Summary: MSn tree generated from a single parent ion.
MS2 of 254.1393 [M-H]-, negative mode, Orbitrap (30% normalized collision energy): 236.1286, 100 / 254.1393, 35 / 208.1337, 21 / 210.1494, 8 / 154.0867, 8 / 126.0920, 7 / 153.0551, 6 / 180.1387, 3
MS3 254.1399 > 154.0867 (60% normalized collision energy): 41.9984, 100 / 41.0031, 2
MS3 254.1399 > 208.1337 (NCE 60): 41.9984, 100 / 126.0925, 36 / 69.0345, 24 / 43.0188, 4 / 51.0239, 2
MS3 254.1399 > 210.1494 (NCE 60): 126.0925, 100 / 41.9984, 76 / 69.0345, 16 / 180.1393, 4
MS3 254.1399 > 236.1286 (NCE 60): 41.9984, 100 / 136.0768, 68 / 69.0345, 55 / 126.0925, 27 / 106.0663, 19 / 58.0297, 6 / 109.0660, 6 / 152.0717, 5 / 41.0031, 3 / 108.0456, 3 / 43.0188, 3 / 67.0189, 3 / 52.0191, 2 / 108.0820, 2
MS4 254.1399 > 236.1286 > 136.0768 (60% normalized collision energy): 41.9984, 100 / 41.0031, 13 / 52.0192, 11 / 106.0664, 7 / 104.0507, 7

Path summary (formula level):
C13H20NO4- -(C5H8O2)-> C8H12NO2-
C13H20NO4- -(CH2O2)-> C12H18NO2-
C13H20NO4- -(CO2)-> C12H20NO2-
C13H20NO4- -(H2O)-> C13H18NO3- -(C5H8O2)-> C8H10NO-
FORMULA: C13H21NO4
SMILES: O=C(O)C1CCCC(C(=O)NCC2(CO)CC2)C1
